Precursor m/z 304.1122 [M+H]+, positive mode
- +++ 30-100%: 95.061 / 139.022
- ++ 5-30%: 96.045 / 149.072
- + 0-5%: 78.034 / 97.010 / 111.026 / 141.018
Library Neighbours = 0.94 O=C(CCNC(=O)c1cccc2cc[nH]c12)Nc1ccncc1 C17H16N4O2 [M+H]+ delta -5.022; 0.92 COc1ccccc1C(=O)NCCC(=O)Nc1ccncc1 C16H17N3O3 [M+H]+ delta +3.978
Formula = C15H17N3O2S
Rdbe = 9
Smiles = CCc1ccsc1C(=O)NCCC(=O)Nc1ccncc1
Name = 3-[(3-ethylthiophen-2-yl)formamido]-N-(pyridin-4-yl)propanamide
Instrument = Bruker timsTOF Pro 2
Collision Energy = 40 eV
Ccs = 174.1
